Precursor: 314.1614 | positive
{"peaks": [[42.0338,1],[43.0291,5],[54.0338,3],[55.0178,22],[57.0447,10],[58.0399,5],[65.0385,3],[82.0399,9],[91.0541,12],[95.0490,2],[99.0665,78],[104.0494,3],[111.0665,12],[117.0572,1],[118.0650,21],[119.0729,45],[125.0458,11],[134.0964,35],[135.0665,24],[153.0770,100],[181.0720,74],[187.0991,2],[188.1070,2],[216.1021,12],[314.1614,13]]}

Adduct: [M+H]+
Neutral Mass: 313.1539
Candidate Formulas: C16H19N5O2 (+0.8 ppm), C13H28FNO2S2 (-1.4 ppm), C16H27NOS2 (+2.3 ppm), C11H19F4N5O (+5.0 ppm); 12 CHNOPSFCl formulas within 5 ppm
Formula: C16H19N5O2
Fragments: 181.0720 C7H9N4O2+; 153.0770 C6H9N4O+; 135.0665 C6H7N4+; 134.0964 C9H12N+; 119.0729 C8H9N+; 118.0650 C8H8N+; 99.0665 C3H7N4+; 55.0178 C3H3O+
Groups: amide, lactam, benzene ring
Smiles: CCc1ccccc1N1CC(C(=O)Nc2n[nH]c(C)n2)CC1=O
Instrument: Orbitrap ID-X, MSn scans merged into one pseudo-MS2
Collision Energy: stepped or merged NCE 15/20/40/60
